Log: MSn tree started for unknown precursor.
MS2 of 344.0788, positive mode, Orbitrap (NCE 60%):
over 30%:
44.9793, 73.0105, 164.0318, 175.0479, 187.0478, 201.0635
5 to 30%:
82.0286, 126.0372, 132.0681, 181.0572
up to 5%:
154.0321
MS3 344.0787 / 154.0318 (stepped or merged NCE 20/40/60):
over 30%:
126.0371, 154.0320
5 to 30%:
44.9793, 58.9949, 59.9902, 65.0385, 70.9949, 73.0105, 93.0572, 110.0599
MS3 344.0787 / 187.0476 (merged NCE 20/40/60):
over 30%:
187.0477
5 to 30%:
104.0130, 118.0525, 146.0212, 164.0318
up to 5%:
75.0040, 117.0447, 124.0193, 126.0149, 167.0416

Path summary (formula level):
C13H13F3N5OS+, minus C5H7N3OS gives C8H6F3N2+
The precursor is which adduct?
[M+H]+
What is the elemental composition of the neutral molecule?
C13H12F3N5OS
Proposed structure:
C1C(NC(=O)c2snnc2C)CN1c1cc(C(F)(F)F)ccn1
